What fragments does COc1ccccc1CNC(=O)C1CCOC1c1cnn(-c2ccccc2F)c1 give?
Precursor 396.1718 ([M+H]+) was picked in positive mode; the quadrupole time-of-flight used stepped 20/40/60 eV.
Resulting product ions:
396.172:999[C22H23FN3O3+] 353.167:22 283.125:44 259.088:22[C14H12FN2O2+] 233.109:407[C13H14FN2O+] 215.099:70[C13H12FN2+] 201.083:61[C12H10FN2+] 191.062:26[C10H8FN2O+] 189.047:21[C10H6FN2O+] 175.069:22[C10H8FN2+] 163.067:23[C9H8FN2+] 122.056:94 121.066:662 94.066:22 93.071:74 91.055:507
